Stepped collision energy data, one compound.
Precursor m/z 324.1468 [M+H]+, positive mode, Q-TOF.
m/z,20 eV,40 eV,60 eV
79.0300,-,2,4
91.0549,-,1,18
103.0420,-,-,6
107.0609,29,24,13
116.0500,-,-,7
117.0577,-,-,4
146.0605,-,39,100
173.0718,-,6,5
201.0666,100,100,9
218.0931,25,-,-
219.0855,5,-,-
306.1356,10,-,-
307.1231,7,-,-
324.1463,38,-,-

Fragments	306.1356 C17H16N5O+; 218.0931 C11H12N3O2+; 201.0666 C11H9N2O2+; 107.0609 C6H7N2+; 91.0549 C7H7+
Formula	C17H17N5O2
Smiles	COc1ccc(-c2cc(C(=O)NC(C)c3cnccn3)[nH]n2)cc1
